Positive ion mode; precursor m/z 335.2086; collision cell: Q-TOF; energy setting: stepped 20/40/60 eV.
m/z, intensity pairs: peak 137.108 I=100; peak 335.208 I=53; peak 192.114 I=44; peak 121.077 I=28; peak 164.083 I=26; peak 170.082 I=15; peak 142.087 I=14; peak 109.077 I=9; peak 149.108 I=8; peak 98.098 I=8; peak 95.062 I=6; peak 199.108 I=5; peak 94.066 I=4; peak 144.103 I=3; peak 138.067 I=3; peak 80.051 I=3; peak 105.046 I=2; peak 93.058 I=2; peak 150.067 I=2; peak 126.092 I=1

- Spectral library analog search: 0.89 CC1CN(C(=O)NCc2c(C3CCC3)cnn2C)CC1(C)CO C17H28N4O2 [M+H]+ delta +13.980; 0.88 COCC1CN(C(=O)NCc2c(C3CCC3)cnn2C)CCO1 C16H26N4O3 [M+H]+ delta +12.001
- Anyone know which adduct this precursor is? [M+H]+
- Formulas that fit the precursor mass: C17H26N4O3 (+2.5 ppm), C15H23FN8 (-4.9 ppm), C11H27N8O2P (+5.6 ppm), C12H26F4N4O2 (+6.4 ppm), C14H27F5N2O (-9.1 ppm); 20 CHNOPSFCl formulas within 10 ppm
- Elemental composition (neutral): C17H26N4O3
- Compound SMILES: O=C(O)C1CC(C)CN(C(=O)NCc2c(C3CCC3)cnn2C)C1
